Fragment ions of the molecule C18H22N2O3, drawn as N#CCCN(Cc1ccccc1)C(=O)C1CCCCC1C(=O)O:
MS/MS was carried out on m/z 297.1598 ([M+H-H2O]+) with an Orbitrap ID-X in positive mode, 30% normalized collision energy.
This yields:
Big peaks, 30-100%: 91.0538
Mid-size peaks, 5-30%: 236.1071 253.1338
Small peaks, 0-5%: 81.0331
